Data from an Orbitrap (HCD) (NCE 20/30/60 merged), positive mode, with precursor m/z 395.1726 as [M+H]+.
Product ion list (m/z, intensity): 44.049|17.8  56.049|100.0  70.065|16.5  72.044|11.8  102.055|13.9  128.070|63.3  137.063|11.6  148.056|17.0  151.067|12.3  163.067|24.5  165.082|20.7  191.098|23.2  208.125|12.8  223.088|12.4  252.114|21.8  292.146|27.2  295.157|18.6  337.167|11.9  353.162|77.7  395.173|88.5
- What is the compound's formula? C18H23FN4O5
- What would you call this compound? Eperezolid
- Structure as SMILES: CC(=O)NCC1CN(c2ccc(N3CCN(C(=O)CO)CC3)c(F)c2)C(=O)O1
